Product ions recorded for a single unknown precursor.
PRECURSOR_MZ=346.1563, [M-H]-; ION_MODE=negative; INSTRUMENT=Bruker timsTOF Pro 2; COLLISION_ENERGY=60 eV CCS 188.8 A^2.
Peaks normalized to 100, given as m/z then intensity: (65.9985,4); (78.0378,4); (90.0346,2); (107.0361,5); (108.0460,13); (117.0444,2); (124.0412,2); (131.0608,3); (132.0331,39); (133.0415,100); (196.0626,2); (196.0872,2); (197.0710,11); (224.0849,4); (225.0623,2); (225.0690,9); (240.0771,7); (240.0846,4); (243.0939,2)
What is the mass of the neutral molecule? 347.1634. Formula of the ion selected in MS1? C21H20N3O2-. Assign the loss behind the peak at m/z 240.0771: C8H10. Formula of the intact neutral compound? C21H21N3O2. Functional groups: amide, aniline nitrogen, benzene ring, pyridine. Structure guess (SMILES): Cc1cc(=O)[nH]cc1C(=O)Nc1ccccc1NCc1ccccc1C.
